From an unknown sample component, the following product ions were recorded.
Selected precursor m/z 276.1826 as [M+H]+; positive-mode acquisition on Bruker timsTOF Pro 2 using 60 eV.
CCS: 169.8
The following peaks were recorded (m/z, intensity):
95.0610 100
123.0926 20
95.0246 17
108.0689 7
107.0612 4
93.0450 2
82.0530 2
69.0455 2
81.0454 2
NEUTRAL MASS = 275.1746
PRECURSOR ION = C14H22N5O+
FRAGMENTS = 123.0926 C7H11N2+; 95.0610 C5H7N2+; 95.0246 C4H3N2O+
FORMULA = C14H21N5O
RDBE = 7
GROUPS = amide; imidazole; pyrazole
SMILES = CCn1ccnc1C(C)NC(=O)c1ccn(C(C)C)n1
NAME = N-[1-(1-ethyl-1H-imidazol-2-yl)ethyl]-1-(propan-2-yl)-1H-pyrazole-3-carboxamide
